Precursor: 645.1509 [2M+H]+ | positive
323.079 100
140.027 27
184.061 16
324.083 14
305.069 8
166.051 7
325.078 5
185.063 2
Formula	C15H15ClN2O4
Fragments	323.079 C15H16ClN2O4+; 305.069 C15H14ClN2O3+; 184.061 C8H10NO4+; 166.051 C8H8NO3+; 140.027 C7H7ClN+
Smiles	O=C(NC1(C(=O)O)CC1)C1CC(=O)N(c2ccc(Cl)cc2)C1
Instrument	Bruker timsTOF Pro 2
Collision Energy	40 eV
Ccs	239.7
